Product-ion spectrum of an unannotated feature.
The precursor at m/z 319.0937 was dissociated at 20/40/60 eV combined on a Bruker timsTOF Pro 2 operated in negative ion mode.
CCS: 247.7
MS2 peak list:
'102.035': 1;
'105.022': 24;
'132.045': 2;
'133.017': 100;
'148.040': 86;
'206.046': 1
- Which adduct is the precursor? [M-H]-
- Ion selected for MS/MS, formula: C15H15N2O6-
- Note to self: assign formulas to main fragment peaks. 148.040 C8H6NO2-; 133.017 C7H3NO2-; 105.022 C6H3NO-
- Annotation, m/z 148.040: C8H6NO2-
- what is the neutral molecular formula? C15H16N2O6
- Structure, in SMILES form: COc1cc(C#N)ccc1OCC(=O)N1CCOCC1C(=O)O
